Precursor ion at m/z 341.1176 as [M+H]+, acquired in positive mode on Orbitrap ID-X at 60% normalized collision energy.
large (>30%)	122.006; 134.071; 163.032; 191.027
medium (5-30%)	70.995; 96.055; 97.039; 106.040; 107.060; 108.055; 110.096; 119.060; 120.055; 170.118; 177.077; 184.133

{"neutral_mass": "340.1106", "formula": "C16H16N6OS", "fragments": "191.027 C9H7N2OS+; 177.077 C8H9N4O+; 163.032 C8H7N2S+; 134.071 C7H8N3+; 119.060 C7H7N2+", "smiles": "Cc1nc(-n2cccc2)sc1C(=O)N1CC(Nc2ncccn2)C1"}
